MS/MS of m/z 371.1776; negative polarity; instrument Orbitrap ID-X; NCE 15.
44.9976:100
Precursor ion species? [M+HCOO]-. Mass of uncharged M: 326.1794. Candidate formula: C20H23FN2O. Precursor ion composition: C21H24FN2O3-. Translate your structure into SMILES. c1(F)ccc(C2(CNC(=O)NCCCc3ccccc3)CC2)cc1.
